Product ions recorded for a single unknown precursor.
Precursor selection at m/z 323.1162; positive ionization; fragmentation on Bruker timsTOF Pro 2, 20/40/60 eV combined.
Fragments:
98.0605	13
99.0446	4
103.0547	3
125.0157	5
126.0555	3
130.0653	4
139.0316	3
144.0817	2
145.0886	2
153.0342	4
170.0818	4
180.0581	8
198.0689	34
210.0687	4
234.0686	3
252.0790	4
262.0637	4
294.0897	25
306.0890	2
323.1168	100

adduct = [M+H]+
formula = C16H19ClN2O3
groups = amide, lactam, benzene ring, morpholine, aryl chloride
name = 5-[(2S)-2-(4-chlorophenyl)morpholine-4-carbonyl]piperidin-2-one
smiles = C1CC(C(=O)N2CCOC(c3ccc(Cl)cc3)C2)CNC1=O
